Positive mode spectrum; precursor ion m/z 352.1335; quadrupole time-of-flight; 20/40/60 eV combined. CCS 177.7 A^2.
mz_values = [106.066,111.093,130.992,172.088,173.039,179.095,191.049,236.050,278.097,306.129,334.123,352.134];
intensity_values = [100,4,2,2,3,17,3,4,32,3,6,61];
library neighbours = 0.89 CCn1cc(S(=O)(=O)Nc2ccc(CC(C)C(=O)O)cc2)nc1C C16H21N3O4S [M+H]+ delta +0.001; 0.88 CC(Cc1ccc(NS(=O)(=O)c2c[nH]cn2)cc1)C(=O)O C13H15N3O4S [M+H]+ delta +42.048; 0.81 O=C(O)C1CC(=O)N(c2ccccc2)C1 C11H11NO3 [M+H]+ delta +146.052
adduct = [M+H]+
formula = C16H21N3O4S
fragments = 334.123 C16H20N3O3S+; 278.097 C13H16N3O2S+; 236.050 C10H10N3O2S+; 179.095 C10H13NO2+; 111.093 C6H11N2+; 106.066 C7H8N+
neutral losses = H2O (water) to 334.123
smiles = CC(Cc1ccc(NS(=O)(=O)c2cn(C(C)C)cn2)cc1)C(=O)O
